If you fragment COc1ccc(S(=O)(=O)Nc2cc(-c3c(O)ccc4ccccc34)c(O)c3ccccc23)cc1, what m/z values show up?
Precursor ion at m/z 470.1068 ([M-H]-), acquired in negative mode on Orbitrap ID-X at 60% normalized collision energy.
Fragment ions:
63.9620	62 (O2S-)
79.9570	3 (O3S-)
93.0343	11 (C6H5O-)
102.0345	3
107.0499	2 (C7H7O-)
108.0214	14
123.0450	3
155.9885	16 (C6H4O3S-)
171.0120	100 (C7H7O3S-)
270.0925	3 (C19H12NO-)
298.0869	6 (C20H12NO2-)
